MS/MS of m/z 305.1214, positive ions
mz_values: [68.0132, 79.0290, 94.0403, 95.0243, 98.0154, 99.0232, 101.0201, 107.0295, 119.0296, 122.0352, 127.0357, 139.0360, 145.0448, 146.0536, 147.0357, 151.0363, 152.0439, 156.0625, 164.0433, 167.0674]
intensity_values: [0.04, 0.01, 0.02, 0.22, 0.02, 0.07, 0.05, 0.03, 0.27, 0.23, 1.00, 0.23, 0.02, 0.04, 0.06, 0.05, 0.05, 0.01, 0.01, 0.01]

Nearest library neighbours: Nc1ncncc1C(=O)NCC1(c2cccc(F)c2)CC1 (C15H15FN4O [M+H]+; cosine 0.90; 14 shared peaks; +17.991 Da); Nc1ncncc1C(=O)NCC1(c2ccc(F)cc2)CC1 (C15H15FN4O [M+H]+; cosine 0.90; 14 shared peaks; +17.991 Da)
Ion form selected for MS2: [M+H]+
Neutral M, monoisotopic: 304.1136
Based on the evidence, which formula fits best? C15H14F2N4O
Structure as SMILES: c1(N)ncncc1C(=O)NC1(c2ccc(F)cc2F)CCC1
MS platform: Bruker timsTOF Pro 2
CE: 60 eV
CCS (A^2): 172.1
